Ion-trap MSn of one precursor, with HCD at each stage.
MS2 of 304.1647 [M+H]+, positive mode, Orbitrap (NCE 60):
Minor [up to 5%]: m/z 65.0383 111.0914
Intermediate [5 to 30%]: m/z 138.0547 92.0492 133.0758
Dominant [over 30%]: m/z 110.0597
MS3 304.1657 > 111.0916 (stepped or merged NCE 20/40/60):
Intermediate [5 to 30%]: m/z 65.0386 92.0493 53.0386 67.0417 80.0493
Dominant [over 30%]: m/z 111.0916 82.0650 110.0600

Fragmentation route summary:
C16H22N3O3+ -(C10H11NO3)-> C6H11N2+
1. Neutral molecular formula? C16H21N3O3
2. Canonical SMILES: N(C)(C)C(=O)C1CC2OCCC2N1C(=O)c1cccc(C)n1
